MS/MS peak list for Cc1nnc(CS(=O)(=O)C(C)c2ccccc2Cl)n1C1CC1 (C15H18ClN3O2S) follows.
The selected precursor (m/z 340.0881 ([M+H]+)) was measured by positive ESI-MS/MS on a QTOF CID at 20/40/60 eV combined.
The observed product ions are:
strong (>30%): 122.0718 136.0875 137.0952 202.0651
medium (5-30%): 103.0547 139.0317 240.1500 340.0883
